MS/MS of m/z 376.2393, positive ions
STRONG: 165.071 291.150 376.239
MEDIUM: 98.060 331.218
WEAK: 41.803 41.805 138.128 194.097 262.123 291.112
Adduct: [M+H]+
Candidate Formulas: C21H30FN3O2 (-0.5 ppm), C16H31ClFN7 (+1.8 ppm), C22H34NO2P (-1.8 ppm), C23H34ClNO (-2.3 ppm); 16 CHNOPSFCl formulas within 5 ppm
Formula: C21H30FN3O2
Precursor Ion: C21H31FN3O2+
Fragments: 291.150 C16H20FN2O2+; 165.071 C10H10FO+; 98.060 C5H8NO+
Class: Organic oxygen compounds > Organooxygen compounds > Carbonyl compounds
Groups: amide, ketone, tertiary amine, benzene ring, piperidine, aryl fluoride
Smiles: C1CN(CCCC(=O)c2ccc(F)cc2)CCC1(C(N)=O)N1CCCCC1
Name: Pipamperone
Instrument: Orbitrap ID-X
Collision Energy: NCE 20%
